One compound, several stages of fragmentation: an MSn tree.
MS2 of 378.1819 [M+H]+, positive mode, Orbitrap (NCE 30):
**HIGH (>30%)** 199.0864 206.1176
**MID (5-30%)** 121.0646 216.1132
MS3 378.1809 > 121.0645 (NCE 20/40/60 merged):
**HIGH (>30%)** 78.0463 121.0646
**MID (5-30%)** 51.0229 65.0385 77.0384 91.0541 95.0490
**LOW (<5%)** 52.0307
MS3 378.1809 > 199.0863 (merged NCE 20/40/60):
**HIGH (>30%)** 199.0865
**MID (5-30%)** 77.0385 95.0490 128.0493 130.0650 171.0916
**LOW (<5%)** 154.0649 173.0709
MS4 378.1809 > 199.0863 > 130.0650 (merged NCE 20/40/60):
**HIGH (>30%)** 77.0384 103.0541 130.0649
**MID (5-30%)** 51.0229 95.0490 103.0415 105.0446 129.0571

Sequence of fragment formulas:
C22H24N3O3+ -(C14H15N3O2)-> C8H9O+
C22H24N3O3+ -(C10H13NO2)-> C12H11N2O+ -(C3H3NO)-> C9H8N+
Q: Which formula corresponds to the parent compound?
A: C22H23N3O3
Q: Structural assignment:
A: COc1ccc(CCC(=O)NCCn2nc(-c3ccccc3)ccc2=O)cc1
